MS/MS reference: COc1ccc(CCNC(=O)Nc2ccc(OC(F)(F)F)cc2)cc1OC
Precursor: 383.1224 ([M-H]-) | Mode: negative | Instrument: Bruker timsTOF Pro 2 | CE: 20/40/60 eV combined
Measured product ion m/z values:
(176.033 100)(C7H5F3NO-)  (84.991 47)(CF3O-)  (383.122 14)(C18H18F3N2O4-)  (110.043 3)  (219.039 2)(C8H6F3N2O2-)
